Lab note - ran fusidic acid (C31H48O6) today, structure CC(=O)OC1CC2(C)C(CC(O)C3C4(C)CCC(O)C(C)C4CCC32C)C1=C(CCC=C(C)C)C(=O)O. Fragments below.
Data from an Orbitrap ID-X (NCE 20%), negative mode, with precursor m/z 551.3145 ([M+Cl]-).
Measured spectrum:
<mz>515.3368 59.0134 455.3148</mz>
<rel>100 21 17</rel>
